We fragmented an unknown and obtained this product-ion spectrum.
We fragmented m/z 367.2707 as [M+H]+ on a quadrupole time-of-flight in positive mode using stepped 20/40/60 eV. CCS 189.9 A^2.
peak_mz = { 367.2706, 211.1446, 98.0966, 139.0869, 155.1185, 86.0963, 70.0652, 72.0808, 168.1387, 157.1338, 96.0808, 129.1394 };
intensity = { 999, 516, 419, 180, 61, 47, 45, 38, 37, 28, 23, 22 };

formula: C19H34N4O3
smiles: C1CN(CCC)C(=O)CN(C(=O)NC2CCN(CC3CCOC3)CC2)C1
